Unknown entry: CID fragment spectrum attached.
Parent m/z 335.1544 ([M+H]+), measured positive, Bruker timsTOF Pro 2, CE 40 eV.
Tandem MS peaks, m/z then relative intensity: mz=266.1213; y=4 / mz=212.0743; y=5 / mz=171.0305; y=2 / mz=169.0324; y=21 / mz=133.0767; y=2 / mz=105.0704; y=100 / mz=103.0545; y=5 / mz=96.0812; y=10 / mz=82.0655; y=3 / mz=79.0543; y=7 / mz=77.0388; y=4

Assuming [M+H]+, subtracting the adduct gives 335.1544 - 1.0073 = 334.1471 Da for the neutral.
10 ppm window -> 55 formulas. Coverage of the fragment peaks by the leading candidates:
C9H22N10S2 +0.3 ppm, 100%
C14H16F2N8 +1.6 ppm, 100%
C16H22N4O2S +2.3 ppm, 100%
Both C16H22N4O2S and C9H22N10S2 account for the product ions equally. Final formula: C16H22N4O2S (+2.3 ppm, RDBE 8).
Fragments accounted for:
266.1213 C14H20NO2S+, loss of C2H3N3
212.0743 C10H14NO2S+, loss of C6H9N3
169.0324 C8H9O2S+, loss of C8H14N4
105.0704 C8H9+, loss of C8H14N4O2S
103.0545 C8H7+, loss of C8H16N4O2S
96.0812 C6H10N+, loss of C10H13N3O2S
79.0543 C6H7+, loss of C10H16N4O2S
Structural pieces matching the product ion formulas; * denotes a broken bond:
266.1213 *CC1CCCN(S(=O)(=O)c2ccc(C)cc2C)C1
169.0324 *S(=O)(=O)c1ccc(C)cc1C
105.0704 *c1ccc(C)cc1C
103.0545 *c1ccc(C)cc1C
Solution: 1-(2,4-dimethylbenzenesulfonyl)-3-[(1H-1,2,4-triazol-1-yl)methyl]piperidine (C16H22N4O2S), SMILES Cc1ccc(S(=O)(=O)N2CCCC(Cn3cncn3)C2)c(C)c1.
Can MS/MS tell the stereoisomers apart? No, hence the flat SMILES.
